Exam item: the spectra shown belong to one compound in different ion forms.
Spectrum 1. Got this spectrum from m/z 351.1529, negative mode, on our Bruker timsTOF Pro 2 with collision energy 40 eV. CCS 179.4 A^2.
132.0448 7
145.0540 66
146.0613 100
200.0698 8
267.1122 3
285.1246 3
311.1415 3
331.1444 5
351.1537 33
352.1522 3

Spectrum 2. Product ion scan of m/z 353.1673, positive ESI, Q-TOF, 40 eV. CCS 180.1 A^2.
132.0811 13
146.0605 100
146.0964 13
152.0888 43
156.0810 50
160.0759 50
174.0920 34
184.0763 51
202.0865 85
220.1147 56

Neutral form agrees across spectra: 352.1602 from 351.1529 as [M-H]-, 352.1600 from 353.1673 as [M+H]+.
Predicted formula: C18H22F2N2O3. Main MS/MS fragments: from the [M-H]- precursor, 331.1444 C18H20FN2O3-; 200.0698 C12H10NO2-; 146.0613 C9H8NO-; 145.0540 C6H8FNO2-; 132.0448 C8H6NO-. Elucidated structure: O=C1Cc2cc(CCCC(=O)N3CCOCC3CC(F)F)ccc2N1.
